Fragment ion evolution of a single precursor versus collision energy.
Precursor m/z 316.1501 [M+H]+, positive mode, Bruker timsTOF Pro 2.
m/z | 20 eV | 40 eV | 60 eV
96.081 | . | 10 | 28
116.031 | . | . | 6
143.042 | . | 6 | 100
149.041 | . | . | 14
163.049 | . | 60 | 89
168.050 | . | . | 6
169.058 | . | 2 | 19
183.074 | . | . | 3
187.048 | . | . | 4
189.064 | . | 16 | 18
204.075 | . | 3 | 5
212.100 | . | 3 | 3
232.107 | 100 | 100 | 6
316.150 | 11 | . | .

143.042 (C6H5F2N2+) becomes the base peak at high energy, while 232.107 (C10H13F3N3+) holds that role at low energy.
Fragments: 232.107 C10H13F3N3+, 189.064 C8H8F3N2+, 169.058 C8H7F2N2+, 163.049 C6H6F3N2+, 143.042 C6H5F2N2+, 96.081 C6H10N+
Formula: C12H16F3N7
Smiles: Cn1nnnc1CN1CCCC(c2ncc(C(F)(F)F)[nH]2)C1
